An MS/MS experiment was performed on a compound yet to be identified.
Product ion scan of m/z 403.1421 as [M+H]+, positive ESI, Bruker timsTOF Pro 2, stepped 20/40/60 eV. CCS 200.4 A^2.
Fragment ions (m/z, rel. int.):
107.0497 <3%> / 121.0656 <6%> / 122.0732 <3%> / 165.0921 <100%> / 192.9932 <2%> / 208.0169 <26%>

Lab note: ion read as [M+H]+, so M = 403.1421 - 1.0073 = 402.1348 Da.
Elemental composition C21H23ClN2O4 (+0.5 ppm, RDBE 11), picked from 168 formulas within 10 ppm.
With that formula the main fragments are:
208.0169 C10H7ClNO2+, loss of C11H17NO2
165.0921 C10H13O2+, loss of C11H11ClN2O2
121.0656 C8H9O+, loss of C13H15ClN2O3; methoxybenzyl
Fragment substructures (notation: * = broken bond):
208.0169 *C(=O)c1c[nH]c2cc(Cl)c(OC)cc12
165.0921 *Cc1cc(OC)c(OC)cc1C
Record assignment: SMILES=COc1cc2c(C(=O)N(C)Cc3cc(OC)c(OC)cc3C)c[nH]c2cc1Cl; formula=C21H23ClN2O4
